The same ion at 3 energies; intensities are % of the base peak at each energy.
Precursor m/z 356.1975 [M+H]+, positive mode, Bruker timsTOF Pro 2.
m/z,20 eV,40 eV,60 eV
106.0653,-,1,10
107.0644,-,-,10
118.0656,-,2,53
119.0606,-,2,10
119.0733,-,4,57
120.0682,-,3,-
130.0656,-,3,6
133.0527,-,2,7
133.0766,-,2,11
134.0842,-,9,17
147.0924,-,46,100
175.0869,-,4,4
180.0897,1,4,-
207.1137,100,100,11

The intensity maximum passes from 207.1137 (C11H15N2O2+) at low energy to 147.0924 (C9H11N2+) at high energy.
Which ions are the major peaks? 207.1137 C11H15N2O2+, 147.0924 C9H11N2+, 134.0842 C8H10N2+, 133.0766 C8H9N2+, 119.0733 C8H9N+, 118.0656 C8H8N+, 106.0653 C7H8N+
Candidate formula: C20H25N3O3
Structure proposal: COCC(=O)Nc1ccc(NC(C)C(=O)Nc2cc(C)ccc2C)cc1
